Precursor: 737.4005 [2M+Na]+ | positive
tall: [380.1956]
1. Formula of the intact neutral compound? C20H27N3O3
2. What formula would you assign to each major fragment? 380.1956 C20H27N3NaO3+
3. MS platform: Bruker timsTOF Pro 2
4. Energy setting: 20 eV
5. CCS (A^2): 280.6
